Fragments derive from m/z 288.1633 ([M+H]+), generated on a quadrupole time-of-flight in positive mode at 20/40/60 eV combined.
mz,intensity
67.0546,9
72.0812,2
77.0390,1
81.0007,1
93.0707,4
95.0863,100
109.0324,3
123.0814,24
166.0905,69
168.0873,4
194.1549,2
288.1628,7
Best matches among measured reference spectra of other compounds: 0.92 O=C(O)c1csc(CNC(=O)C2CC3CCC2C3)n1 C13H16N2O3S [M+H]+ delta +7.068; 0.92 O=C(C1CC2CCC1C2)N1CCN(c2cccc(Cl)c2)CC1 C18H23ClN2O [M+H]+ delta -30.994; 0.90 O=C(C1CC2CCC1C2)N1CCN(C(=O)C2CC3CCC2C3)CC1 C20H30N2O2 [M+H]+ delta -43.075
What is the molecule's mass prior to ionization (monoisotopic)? 287.1555
Formulas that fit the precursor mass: C12H19F2N5O (+0.9 ppm), C14H25NO3S (+1.8 ppm), C9H20F3N5O2 (-3.1 ppm), C10H24F2N3O2P (-4.9 ppm), C12H22FN5S (-6.9 ppm); 11 CHNOPSFCl formulas within 10 ppm
Chemical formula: C14H25NO3S
Top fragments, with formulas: 166.0905 C6H16NO2S+; 123.0814 C8H11O+; 95.0863 C7H11+
Predicted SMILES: CCS(=O)(=O)CC(C)N(C)C(=O)C1CC2CCC1C2
What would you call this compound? N-[1-(ethanesulfonyl)propan-2-yl]-N-methylbicyclo[2.2.1]heptane-2-carboxamide
